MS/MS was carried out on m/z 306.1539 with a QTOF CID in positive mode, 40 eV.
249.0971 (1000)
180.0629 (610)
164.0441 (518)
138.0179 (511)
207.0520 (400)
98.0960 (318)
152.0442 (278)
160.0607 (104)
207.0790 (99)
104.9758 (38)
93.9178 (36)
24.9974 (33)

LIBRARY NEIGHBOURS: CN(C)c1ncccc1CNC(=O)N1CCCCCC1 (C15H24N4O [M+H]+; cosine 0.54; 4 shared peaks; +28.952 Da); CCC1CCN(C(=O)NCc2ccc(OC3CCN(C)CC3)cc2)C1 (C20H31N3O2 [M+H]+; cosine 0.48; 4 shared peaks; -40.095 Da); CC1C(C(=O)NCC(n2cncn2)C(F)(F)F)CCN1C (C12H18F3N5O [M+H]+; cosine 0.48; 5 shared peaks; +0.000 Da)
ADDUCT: [M+H]+
CANDIDATE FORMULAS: C12H18F3N5O (+0.9 ppm), C9H20ClN9O (-4.3 ppm), C11H23ClF3N3O (-5.1 ppm), C12H24ClN5S (+8.3 ppm); 20 CHNOPSFCl formulas within 10 ppm
FORMULA: C12H18F3N5O
FRAGMENTS: 249.0971 C9H12F3N4O+; 180.0629 C7H9F3NO+; 164.0441 C5H5F3N3+; 152.0442 C4H5F3N3+; 138.0179 C4H3F3NO+; 98.0960 C6H12N+
SMILES: CCC1NCCC1C(=O)NCC(n1cncn1)C(F)(F)F
